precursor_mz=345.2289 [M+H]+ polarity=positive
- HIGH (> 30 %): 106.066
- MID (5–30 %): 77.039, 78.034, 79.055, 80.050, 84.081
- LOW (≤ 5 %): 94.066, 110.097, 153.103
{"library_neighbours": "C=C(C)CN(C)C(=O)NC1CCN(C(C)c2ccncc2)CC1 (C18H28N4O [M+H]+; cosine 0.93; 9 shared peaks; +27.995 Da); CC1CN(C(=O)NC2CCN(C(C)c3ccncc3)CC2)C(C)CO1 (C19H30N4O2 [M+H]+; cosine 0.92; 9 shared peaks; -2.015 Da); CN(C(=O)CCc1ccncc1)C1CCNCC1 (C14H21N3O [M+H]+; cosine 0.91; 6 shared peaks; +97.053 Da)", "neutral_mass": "344.2212", "candidate_formulas": "C10H30FN8O2P (+0.8 ppm), C12H28N10S (-0.8 ppm), C19H28N4O2 (+1.2 ppm), C9H29FN10OS (-4.2 ppm), C12H25FN10O (+5.6 ppm); 23 CHNOPSFCl formulas within 10 ppm", "formula": "C19H28N4O2", "name": "3-[(1S,2R,4R)-7-oxabicyclo[2.2.1]heptan-2-yl]-1-{1-[1-(pyridin-4-yl)ethyl]piperidin-4-yl}urea", "smiles": "CC(c1ccncc1)N1CCC(NC(=O)NC2CC3CCC2O3)CC1", "instrument": "Bruker timsTOF Pro 2", "collision_energy": "60 eV", "ccs": "188.4"}
